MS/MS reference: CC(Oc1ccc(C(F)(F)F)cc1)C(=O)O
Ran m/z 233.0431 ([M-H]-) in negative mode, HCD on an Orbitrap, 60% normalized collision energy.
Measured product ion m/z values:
73.0078 4 C6H-
121.0092 31 C7H2FO-
139.0198 4
141.0154 22 C7H3F2O-
161.0216 100 C7H4F3O-
